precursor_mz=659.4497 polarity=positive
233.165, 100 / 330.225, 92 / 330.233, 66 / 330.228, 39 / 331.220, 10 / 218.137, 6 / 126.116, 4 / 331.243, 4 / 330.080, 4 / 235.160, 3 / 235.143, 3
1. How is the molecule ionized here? [2M+H]+
2. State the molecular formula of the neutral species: C18H27N5O
3. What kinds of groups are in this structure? tertiary amine; benzene ring; piperazine
4. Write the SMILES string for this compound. Cc1cccc(OCCN2CCN(Cc3nnc(C)n3C)CC2)c1
5. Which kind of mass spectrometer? Bruker timsTOF Pro 2
6. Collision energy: 40 eV
